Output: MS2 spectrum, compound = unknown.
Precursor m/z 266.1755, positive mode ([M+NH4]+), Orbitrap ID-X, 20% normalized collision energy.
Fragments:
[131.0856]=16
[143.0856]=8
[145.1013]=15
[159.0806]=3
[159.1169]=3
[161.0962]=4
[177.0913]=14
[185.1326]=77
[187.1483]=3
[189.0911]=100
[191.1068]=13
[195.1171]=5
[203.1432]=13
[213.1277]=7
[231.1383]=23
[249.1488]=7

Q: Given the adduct [M+NH4]+, what is the neutral mass? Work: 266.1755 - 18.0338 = 248.1417 Da.
Within 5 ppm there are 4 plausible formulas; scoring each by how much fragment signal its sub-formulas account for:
C8H20N6OS -1.0 ppm, 8%
C15H20O3 +1.7 ppm, 28%
C13H22F2S +2.6 ppm, 2%
C15H20O3 explains m/z 131.0856 as C10H11+, a fragment for which C8H20N6OS has no subformula.
Top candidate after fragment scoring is C15H20O3 at +1.7 ppm with RDBE 6.
Fragment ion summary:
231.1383 C15H19O2+, loss of H5NO
189.0911 C12H13O2+, loss of C3H11NO
185.1326 C14H17+, loss of CH7NO3
145.1013 C11H13+, loss of C4H11NO3
131.0856 C10H11+, loss of C5H13NO3
Give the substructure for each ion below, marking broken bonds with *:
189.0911 *CCC1C(C)CCC2C(=C)C(=O)OC21*
Class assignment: Terpene lactones
Isolated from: Artemisia annua, Artemisia carvifolia, Artemisia apiacea
The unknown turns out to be Arteannuin B; its formula is C15H20O3 and its SMILES is C=C1C(=O)OC23C1CCC(C)C2CCC1(C)OC13.
